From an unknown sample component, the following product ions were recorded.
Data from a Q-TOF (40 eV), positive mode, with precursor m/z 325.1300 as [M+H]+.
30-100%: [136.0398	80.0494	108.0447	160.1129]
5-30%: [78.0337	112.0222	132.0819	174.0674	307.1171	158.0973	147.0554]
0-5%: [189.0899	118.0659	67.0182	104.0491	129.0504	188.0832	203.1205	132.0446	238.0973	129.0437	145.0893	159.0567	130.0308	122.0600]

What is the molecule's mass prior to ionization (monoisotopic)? 324.1222
Main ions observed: 174.0674 C9H8N3O+; 147.0554 C8H7N2O+; 136.0398 C7H6NO2+; 108.0447 C6H6NO+; 80.0494 C5H6N+; 78.0337 C5H4N+
Note: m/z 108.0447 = C6H6NO+
What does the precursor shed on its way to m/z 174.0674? C8H9NO2
Give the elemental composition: C17H16N4O3
Substructures: amide, benzene ring, pyridine, pyrimidine
Report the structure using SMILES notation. CN(Cc1nc2ccccc2c(=O)[nH]1)C(=O)c1ccn(C)c(=O)c1
